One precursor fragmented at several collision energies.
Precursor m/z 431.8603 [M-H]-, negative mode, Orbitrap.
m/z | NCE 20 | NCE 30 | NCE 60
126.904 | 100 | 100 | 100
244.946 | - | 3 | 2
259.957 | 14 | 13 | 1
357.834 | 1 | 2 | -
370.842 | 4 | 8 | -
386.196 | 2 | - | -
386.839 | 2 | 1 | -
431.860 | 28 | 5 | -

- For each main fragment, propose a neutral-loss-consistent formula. 259.957 C8H7INO-
- Determine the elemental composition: C9H9I2NO3
- What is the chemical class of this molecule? Organic acids and derivatives / Carboxylic acids and derivatives
- Natural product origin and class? Amino acids and Peptides; Small peptides; Aminoacids
- Report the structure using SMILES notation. NC(Cc1cc(I)c(O)c(I)c1)C(=O)O
- Compound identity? 3,5-Diiodo-L-tyrosine
- Documented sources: Homo sapiens
